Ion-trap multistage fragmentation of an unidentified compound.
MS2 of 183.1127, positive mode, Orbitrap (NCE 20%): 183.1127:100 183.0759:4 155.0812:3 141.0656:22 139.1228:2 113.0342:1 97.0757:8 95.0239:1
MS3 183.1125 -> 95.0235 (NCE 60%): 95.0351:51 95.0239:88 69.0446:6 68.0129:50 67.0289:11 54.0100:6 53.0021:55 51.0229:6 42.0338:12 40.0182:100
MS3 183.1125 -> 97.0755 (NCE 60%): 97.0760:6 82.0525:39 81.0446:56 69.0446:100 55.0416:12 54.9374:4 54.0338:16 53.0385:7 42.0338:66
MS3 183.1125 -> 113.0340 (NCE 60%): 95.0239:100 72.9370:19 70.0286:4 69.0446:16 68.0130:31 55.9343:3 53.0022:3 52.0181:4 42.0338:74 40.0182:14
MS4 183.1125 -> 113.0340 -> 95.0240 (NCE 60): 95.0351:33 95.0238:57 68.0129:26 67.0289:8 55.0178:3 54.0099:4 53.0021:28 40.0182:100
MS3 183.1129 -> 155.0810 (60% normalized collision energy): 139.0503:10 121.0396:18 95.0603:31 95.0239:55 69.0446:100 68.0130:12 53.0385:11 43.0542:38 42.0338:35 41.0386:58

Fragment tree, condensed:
C9H15N2O2+ -(C5H12O)-> C4H3N2O+
C9H15N2O2+ -(C4H6O2)-> C5H9N2+
C9H15N2O2+ -(C5H10)-> C4H5N2O2+ -(H2O)-> C4H3N2O+
C9H15N2O2+ -(C2H4)-> C7H11N2O2+
adduct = [M+H]+
formula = C9H14N2O2
smiles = n1(CC)cc(C(=O)O)c(C(C)C)n1
